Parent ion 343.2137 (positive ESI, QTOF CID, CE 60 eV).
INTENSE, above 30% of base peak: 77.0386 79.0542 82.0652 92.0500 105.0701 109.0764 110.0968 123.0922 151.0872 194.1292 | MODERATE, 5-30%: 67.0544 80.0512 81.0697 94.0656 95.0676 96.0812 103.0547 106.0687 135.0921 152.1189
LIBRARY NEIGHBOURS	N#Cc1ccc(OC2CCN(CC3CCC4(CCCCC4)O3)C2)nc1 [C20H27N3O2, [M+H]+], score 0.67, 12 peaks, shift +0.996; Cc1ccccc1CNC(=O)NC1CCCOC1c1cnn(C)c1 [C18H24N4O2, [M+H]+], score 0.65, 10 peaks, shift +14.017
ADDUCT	[M+H]+
FORMULA	C19H26N4O2
FRAGMENTS	194.1292 C10H16N3O+, 109.0764 C6H9N2+, 105.0701 C8H9+
SMILES	Cc1nc(CC2CCCN(CC(=O)NCc3ccccc3C)C2)no1
NAME	2-{3-[(5-methyl-1,2,4-oxadiazol-3-yl)methyl]piperidin-1-yl}-N-[(2-methylphenyl)methyl]acetamide
